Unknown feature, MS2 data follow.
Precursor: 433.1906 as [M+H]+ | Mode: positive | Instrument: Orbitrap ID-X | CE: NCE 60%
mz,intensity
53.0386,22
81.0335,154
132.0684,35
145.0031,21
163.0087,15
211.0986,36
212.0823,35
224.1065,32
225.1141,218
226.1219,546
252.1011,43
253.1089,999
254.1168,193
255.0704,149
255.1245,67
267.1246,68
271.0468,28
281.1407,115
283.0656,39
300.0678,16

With [M+H]+ as the ion type, we get M = 433.1906 - 1.0073 = 432.1833.
Accurate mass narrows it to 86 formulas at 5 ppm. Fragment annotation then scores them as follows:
C12H30FN8O4PS +0.2 ppm, 95%
C21H28N4O4S +0.5 ppm, 100%
C20H26FN6O2P -1.3 ppm, 97%
C21H26ClFN6O -1.7 ppm, 97%
The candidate C21H28N4O4S wins on explained fragment intensity; error +0.5 ppm, RDBE 10.
Here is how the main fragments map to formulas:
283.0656 C14H11N4OS+, loss of C7H18O3
281.1407 C16H17N4O+, loss of C5H12O3S
267.1246 C15H15N4O+, loss of C6H14O3S
255.1245 C14H15N4O+, loss of C7H14O3S
255.0704 C13H11N4S+, loss of C8H18O4
253.1089 C14H13N4O+, loss of C7H16O3S
225.1141 C13H13N4+, loss of C8H16O4S
Rough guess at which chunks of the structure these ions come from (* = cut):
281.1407 *CCOc1cc2nccc(Nc3n[nH]c(C)c3C)c2cc1*
267.1246 *COc1cc2nccc(Nc3n[nH]c(C)c3C)c2cc1*
255.1245 *Oc1cc2nccc(Nc3n[nH]c(C)c3C)c2cc1*
253.1089 *Oc1cc2nccc(Nc3n[nH]c(C)c3C)c2cc1*
The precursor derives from RIP2 kinase inhibitor 2 (C21H28N4O4S), SMILES COCCOc1cc2nccc(Nc3n[nH]c(C)c3C)c2cc1S(=O)(=O)C(C)(C)C.
